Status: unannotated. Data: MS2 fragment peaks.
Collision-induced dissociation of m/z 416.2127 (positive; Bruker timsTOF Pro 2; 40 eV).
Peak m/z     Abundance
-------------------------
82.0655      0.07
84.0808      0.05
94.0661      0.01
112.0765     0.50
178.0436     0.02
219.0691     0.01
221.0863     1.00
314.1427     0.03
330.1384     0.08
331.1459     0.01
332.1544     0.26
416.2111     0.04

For [M+H]+ the neutral molecule weighs 416.2127 - 1.0073 = 415.2054.
formula_candidates=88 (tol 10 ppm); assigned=C21H29N5O2S; error=+3.0 ppm; rdbe=10
Peak-by-peak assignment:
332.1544 C16H22N5OS+, loss of C5H8O
330.1384 C16H20N5OS+, loss of C5H10O
221.0863 C10H13N4S+, loss of C11H17NO2
112.0765 C6H10NO+, loss of C15H20N4OS
82.0655 C5H8N+, loss of C16H22N4O2S
Interpreted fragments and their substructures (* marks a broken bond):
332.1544 *N1CCC(C(=O)N2CCN(c3nc4cccnc4s3)CC2)CC1
330.1384 *N1CCC(C(=O)N2CCN(c3nc4cccnc4s3)CC2)CC1
221.0863 *N1CCN(c2nc3cccnc3s2)CC1
82.0655 *C1CCN(*)CC1
Assigned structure CC(C)(C)C(=O)N1CCC(C(=O)N2CCN(c3nc4cccnc4s3)CC2)CC1; molecular formula C21H29N5O2S.
